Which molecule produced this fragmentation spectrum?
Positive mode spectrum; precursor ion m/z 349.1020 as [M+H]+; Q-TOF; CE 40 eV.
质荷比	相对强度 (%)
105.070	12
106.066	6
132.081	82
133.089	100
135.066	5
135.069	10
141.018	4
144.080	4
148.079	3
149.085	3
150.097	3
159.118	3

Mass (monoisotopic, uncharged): 348.0944. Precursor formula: C17H18FN2O3S+. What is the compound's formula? C17H17FN2O3S. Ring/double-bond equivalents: 10. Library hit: N-{5-[(2,3-dihydro-1H-inden-5-yl)sulfamoyl]-2-fluorophenyl}acetamide. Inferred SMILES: CC(=O)Nc1cc(S(=O)(=O)Nc2ccc3c(c2)CCC3)ccc1F.
